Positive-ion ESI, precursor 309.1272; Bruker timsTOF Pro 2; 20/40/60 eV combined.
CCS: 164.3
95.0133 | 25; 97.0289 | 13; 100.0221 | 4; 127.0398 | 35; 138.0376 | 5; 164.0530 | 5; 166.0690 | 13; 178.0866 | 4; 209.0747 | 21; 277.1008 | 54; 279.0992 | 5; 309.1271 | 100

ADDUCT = [M+H]+
FORMULA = C15H20N2O3S
PRECURSOR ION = C15H21N2O3S+
FRAGMENTS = 277.1008 C14H17N2O2S+, 209.0747 C10H13N2OS+, 166.0690 C9H12NS+, 164.0530 C9H10NS+, 138.0376 C7H8NS+, 127.0398 C6H7O3+, 97.0289 C5H5O2+, 95.0133 C5H3O2+
SMILES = COC(=O)C1(C(=O)N2CCC(c3nc(C)cs3)CC2)CC1
